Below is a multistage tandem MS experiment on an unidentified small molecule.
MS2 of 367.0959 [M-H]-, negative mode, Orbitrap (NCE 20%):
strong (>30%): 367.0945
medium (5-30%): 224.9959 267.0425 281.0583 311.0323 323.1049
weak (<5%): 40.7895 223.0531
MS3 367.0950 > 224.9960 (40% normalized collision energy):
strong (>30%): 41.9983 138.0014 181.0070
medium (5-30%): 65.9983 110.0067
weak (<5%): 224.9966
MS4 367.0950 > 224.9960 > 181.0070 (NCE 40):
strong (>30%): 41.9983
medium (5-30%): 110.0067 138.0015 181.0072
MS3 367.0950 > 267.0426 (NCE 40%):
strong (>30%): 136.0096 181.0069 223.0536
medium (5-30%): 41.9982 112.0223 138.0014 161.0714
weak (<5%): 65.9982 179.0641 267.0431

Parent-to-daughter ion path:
C16H19N2O6S- -(C8H14O2)-> C8H5N2O4S- -(CO2)-> C7H5N2O2S-
FORMULA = C16H20N2O6S
SMILES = Cc1c(C(=O)O)sc2[nH]c(=O)n(C(C)(C)C(=O)OC(C)(C)C)c(=O)c12
